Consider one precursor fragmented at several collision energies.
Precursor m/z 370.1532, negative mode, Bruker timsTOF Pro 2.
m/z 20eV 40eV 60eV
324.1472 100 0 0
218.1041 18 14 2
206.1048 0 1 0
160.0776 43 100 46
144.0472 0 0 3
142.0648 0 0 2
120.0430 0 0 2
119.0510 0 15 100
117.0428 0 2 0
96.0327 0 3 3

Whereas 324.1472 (C17H18N5O2-) is the most intense fragment under gentle conditions, 119.0510 (C8H7O-) prevails under harsh ones.
Adduct: [M+HCOO]-
Fragments: 324.1472 C17H18N5O2-, 160.0776 C10H10NO-, 119.0510 C8H7O-
Formula: C17H19N5O2
Smiles: O=C(NCc1nnc2n1CCC2)NC(C)c1cc2ccccc2o1
